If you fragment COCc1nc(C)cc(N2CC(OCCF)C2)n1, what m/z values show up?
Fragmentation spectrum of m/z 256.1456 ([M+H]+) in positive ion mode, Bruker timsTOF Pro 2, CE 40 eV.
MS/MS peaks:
|m/z (Th)|Int.|
|---|---|
|93.0452|1.00|
|166.0982|0.63|
|134.0719|0.29|
|107.0610|0.26|
|160.0878|0.14|
|80.0504|0.12|
|81.0456|0.08|
|256.1465|0.07|
|66.0351|0.06|
|119.0609|0.05|
|131.0611|0.04|
|162.1031|0.03|
Ion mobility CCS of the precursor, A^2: 159.5
